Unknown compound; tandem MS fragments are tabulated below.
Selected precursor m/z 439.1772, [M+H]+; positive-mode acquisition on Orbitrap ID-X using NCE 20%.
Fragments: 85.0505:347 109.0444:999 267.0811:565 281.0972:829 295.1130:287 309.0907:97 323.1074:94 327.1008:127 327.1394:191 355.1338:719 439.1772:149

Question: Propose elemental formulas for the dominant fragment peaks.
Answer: 355.1338 C21H20FO4+, 281.0972 C18H14FO2+, 109.0444 C7H6F+
Question: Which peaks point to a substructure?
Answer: 109.0444 = fluorobenzyl
Question: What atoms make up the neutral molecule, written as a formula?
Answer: C23H23FN4O4
Question: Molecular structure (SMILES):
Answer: CCOc1cc(C2C(C(=O)OC)=C(C)Nc3ncnn32)ccc1OCc1ccccc1F
